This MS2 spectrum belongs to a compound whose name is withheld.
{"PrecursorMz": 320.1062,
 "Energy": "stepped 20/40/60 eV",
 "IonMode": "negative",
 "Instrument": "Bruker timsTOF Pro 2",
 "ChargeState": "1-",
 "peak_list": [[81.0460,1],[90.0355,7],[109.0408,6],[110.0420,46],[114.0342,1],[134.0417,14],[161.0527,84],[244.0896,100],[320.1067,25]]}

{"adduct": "[M-H]-", "formula": "C15H16FN3O4", "smiles": "O(C)CC(C)(NC(=O)c1ccn(-c2cccc(F)c2)n1)C(=O)O"}
